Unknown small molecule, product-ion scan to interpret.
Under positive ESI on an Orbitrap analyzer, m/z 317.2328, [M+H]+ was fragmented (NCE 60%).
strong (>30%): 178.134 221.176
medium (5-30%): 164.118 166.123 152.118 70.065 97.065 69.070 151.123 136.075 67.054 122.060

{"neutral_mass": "316.2263", "precursor_ion": "C18H29N4O+", "formula": "C18H28N4O", "rdbe": "7", "groups": "amide; aniline nitrogen; piperazine; pyrimidine", "smiles": "Cc1cc(N2CCN(C(=O)C3CC3(C)C)CC2)nc(C(C)C)n1"}
